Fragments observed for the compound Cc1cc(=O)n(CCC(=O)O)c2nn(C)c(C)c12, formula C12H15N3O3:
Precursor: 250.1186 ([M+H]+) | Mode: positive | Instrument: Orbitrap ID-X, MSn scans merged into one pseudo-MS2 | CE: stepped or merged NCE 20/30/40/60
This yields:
55.018 2.1 C3H3O+
56.049 20.6
65.038 3.5
92.049 2.7
105.045 2.1
119.060 2.1
120.056 5.3
133.076 2.7
134.071 4.5 C7H8N3+
136.087 2.0 C7H10N3+
160.087 28.4 C9H10N3+
162.066 2.1 C8H8N3O+
162.102 3.6 C9H12N3+
163.074 10.7 C8H9N3O+
178.097 100.0 C9H12N3O+
190.097 2.1 C10H12N3O+
232.108 18.0 C12H14N3O2+
250.118 7.2 C12H16N3O3+
